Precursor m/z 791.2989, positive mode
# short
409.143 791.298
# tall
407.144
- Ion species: [2M+Na]+
- Chemical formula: C18H28N2O3S2
- MS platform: Bruker timsTOF Pro 2
- Which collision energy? 20 eV
- CCS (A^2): 264.5
